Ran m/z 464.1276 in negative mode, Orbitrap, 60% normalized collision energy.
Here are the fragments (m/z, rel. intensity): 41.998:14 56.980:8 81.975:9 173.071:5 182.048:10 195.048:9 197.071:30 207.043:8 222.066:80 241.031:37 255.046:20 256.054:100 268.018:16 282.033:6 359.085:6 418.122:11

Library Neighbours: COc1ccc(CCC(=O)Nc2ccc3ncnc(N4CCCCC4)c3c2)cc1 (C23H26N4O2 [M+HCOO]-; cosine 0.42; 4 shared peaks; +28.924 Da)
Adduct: [M+HCOO]-
Candidate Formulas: C25H22ClNO3 (+1.4 ppm), C23H21N3O3S (-2.3 ppm), C12H23F6N3O4S (-4.7 ppm); 96 CHNOPSFCl formulas within 5 ppm
Formula: C23H21N3O3S
Precursor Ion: C24H22N3O5S-
Fragments: 268.018 C13H6N3O2S-, 256.054 C13H10N3OS-, 222.066 C13H8N3O-
Smiles: COc1cccc(CCC(=O)Nc2ccc3c(c2)Sc2ncccc2C(=O)N3C)c1
